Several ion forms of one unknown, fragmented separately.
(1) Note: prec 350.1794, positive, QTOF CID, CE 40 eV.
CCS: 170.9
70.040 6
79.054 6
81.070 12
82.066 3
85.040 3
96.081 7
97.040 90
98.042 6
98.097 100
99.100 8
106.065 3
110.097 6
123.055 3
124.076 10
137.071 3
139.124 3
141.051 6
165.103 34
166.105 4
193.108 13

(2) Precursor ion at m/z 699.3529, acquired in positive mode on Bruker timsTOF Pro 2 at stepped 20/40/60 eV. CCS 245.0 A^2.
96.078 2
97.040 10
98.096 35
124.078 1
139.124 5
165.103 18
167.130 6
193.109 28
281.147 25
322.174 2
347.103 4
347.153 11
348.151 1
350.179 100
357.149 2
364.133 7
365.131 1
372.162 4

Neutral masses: 349.1721 from 350.1794 as [M+H]+; 349.1728 from 699.3529 as [2M+H]+.
Formula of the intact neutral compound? C17H21F2N5O
Give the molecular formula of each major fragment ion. from the [M+H]+ precursor, 193.108 C9H13N4O+, 165.103 C9H13N2O+, 98.097 C6H12N+, 97.040 C4H5N2O+, 81.070 C6H9+
What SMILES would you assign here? O=C(NCCc1ccc(F)c(F)c1)N1CCC(Cn2ccnn2)CC1
Known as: N-[2-(3,4-difluorophenyl)ethyl]-4-[(1H-1,2,3-triazol-1-yl)methyl]piperidine-1-carboxamide
